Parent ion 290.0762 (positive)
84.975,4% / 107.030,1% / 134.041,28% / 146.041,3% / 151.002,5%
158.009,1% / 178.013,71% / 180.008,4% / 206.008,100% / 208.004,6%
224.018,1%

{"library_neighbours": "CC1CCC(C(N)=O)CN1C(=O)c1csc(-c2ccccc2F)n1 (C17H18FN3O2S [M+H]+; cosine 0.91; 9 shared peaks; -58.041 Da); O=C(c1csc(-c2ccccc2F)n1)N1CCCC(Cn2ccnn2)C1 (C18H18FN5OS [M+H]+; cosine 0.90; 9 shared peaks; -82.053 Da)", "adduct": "[M+H]+", "formula": "C14H12FN3OS", "groups": "amide, nitrile, benzene ring, thiazole, aryl fluoride", "smiles": "c1cccc(-c2nc(C(=O)N(C)CCC#N)cs2)c1F", "instrument": "Bruker timsTOF Pro 2", "collision_energy": "40 eV", "ccs": "160.3"}
